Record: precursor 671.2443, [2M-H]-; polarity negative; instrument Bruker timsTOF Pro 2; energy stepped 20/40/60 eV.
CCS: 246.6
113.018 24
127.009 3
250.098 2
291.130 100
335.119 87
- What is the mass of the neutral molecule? 336.1256
- Provide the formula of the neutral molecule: C15H20N4O3S
- Moieties: carboxylic acid, amide, pyrazole, thiazole
- Give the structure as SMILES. n1(C)nc(C)c(CC(C)C(=O)NCc2nc(C(=O)O)cs2)c1C
- Name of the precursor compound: 2-({2-[(1,3,5-trimethyl-1H-pyrazol-4-yl)methyl]propanamido}methyl)-1,3-thiazole-4-carboxylic acid
